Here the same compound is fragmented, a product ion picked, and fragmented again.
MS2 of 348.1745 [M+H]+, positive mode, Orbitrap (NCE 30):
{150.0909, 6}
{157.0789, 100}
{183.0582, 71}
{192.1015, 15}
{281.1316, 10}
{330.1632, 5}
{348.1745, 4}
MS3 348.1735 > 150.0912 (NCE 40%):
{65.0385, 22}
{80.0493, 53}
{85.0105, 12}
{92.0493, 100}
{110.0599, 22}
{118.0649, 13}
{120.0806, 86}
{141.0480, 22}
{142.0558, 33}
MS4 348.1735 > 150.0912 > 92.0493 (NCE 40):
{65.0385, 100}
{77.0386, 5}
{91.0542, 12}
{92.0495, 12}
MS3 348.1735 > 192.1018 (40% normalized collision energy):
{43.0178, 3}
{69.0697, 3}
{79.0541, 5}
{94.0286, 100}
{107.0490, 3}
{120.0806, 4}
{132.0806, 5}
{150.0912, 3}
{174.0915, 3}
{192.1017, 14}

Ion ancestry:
C18H26N3O2S+ -(C9H14N2OS)-> C9H12NO+ -(C3H6O)-> C6H6N+
C18H26N3O2S+ -(C7H12N2S)-> C11H14NO2+
1. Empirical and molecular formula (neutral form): C18H25N3O2S
2. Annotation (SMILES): CC(C)(C)c1csc(NC(=O)CC2(n3cccc3)CCOCC2)n1
